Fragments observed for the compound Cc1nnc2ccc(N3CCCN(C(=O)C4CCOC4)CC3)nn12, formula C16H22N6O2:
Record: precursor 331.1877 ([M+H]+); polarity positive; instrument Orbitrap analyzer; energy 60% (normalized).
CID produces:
233.1511 ... 100 "C11H17N6+"
176.0930 ... 67 "C8H10N5+"
331.1880 ... 46 "C16H23N6O2+"
135.0663 ... 38 "C6H7N4+"
162.0773 ... 32 "C7H8N5+"
190.1087 ... 30 "C9H12N5+"
84.0805 ... 26 "C5H10N+"
71.0489 ... 24 "C4H7O+"
56.0493 ... 22 "C3H6N+"
43.0542 ... 17 "C3H7+"
99.0438 ... 16 "C5H7O2+"
188.0931 ... 13 "C9H10N5+"
41.0385 ... 12 "C3H5+"
58.0650 ... 10 "C3H8N+"
182.1175 ... 9 "C10H16NO2+"
44.0494 ... 5 "C2H6N+"
